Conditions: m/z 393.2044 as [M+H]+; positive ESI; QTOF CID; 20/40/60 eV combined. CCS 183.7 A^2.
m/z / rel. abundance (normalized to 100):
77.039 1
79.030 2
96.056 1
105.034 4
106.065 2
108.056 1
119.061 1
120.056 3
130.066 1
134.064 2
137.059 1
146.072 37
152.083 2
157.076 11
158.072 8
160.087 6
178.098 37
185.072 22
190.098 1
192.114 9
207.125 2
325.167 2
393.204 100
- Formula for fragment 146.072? C8H8N3+
- Neutral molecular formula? C21H24N6O2
- Double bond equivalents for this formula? 13
- SMILES: COC1CC(CNC(=O)c2ccc(Cn3cccn3)cc2)N(c2ccncn2)C1
